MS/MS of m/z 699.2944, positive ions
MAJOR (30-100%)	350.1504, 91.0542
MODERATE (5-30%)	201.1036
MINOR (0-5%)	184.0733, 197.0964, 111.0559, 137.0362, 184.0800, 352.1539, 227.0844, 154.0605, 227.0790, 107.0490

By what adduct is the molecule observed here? [2M+H]+
Formula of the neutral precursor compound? C20H19N3O3
Q: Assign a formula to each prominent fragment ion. 350.1504 C20H20N3O3+; 201.1036 C12H13N2O+; 91.0542 C7H7+
Which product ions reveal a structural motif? 91.0542 = benzyl/tropylium
Present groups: phenol, urea, benzene ring, pyridine
Structure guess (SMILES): O=C(NCc1cccc(O)c1)Nc1ccc(OCc2ccccc2)nc1
MS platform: Bruker timsTOF Pro 2
Which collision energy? 20/40/60 eV combined
CCS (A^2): 250.1
